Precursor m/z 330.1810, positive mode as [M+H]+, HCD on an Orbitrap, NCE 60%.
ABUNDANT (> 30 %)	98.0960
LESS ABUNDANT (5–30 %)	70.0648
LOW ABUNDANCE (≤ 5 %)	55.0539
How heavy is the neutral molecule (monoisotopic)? 329.1739
Assigned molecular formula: C18H23N3O3
Which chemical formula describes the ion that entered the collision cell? C18H24N3O3+
Total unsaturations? 9
Proposed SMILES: CCOC(=O)c1[nH]c2ccccc2c1NC(=O)CN1CCCCC1
Best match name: 3-(2-Piperidin-1-yl-acetylamino)-1H-indole-2-carboxylic acid ethyl ester
